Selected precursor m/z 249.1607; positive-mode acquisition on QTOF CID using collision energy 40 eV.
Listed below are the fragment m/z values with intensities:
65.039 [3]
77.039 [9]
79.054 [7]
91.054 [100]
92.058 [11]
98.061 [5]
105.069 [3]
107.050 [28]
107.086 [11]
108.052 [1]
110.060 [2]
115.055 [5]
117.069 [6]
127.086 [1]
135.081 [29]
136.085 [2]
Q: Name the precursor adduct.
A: [M+H]+
Q: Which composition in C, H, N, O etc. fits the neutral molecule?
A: C14H20N2O2
Q: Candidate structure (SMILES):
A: CCOc1ccccc1CNC1CCC(=O)NC1
